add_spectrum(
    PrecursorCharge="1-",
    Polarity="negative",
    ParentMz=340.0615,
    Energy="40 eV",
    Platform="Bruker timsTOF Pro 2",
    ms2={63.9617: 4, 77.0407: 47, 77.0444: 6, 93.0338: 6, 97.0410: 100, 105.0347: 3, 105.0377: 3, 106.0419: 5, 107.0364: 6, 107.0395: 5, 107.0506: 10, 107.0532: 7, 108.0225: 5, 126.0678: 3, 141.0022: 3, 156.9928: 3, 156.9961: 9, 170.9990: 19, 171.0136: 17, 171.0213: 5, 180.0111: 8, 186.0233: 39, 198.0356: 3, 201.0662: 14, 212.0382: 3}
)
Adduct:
[M-H]-
State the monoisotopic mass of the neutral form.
341.0682
What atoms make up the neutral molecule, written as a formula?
C13H15N3O6S
For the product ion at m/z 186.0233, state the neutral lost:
C6H6N2O3
Detected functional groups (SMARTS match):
carboxylic acid, methoxy, sulfonamide, benzene ring
Structure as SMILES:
S(=O)(=O)(NCCc1nc(C)no1)c1ccc(C(=O)O)cc1OC
